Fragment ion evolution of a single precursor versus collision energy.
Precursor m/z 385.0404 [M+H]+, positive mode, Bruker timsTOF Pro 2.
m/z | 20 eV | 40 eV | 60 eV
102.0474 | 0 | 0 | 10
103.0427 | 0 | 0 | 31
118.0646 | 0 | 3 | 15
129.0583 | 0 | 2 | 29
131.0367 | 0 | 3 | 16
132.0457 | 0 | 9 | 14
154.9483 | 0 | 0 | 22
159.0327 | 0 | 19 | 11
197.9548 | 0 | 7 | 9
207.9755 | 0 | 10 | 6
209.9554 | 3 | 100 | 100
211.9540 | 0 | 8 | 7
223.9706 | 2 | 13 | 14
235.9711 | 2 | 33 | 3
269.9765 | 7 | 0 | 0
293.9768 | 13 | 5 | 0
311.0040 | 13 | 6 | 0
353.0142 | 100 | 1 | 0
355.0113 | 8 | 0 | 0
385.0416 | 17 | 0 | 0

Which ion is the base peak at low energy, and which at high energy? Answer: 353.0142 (C14H14BrN2O4+) and 209.9554 (C8H5BrNO+), respectively.
1. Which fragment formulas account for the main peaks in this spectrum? 353.0142 C14H14BrN2O4+, 311.0040 C12H12BrN2O3+, 293.9768 C12H9BrNO3+, 235.9711 C10H7BrNO+, 223.9706 C9H7BrNO+, 209.9554 C8H5BrNO+, 207.9755 C9H7BrN+, 159.0327 C9H5NO2+
2. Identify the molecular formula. C15H17BrN2O5
3. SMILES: COC(=O)c1ccc(Br)cc1NC(=O)COC1CN(C(C)=O)C1
4. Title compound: methyl 2-{2-[(1-acetylazetidin-3-yl)oxy]acetamido}-4-bromobenzoate
